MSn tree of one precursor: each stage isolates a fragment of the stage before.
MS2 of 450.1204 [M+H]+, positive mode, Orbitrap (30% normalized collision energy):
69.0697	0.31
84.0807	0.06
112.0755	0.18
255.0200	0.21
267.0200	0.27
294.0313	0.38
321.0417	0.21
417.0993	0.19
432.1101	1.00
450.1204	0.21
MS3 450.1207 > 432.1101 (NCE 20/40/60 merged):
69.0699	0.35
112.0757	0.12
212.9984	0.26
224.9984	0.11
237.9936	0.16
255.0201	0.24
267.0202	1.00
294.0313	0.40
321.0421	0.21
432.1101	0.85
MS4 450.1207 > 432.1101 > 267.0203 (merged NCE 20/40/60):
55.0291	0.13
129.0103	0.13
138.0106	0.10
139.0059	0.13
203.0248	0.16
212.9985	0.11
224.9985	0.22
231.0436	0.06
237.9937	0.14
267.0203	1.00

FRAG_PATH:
C19H22Cl2N7O2+ -(H2O)-> C19H20Cl2N7O+
- What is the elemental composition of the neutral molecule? C19H21Cl2N7O2
- Inferred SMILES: O=C(CCCCCn1cc(Nc2ncc(Cl)c(Nc3ccc(Cl)cc3)n2)cn1)NO
- Exam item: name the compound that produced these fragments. JAK/HDAC-IN-1
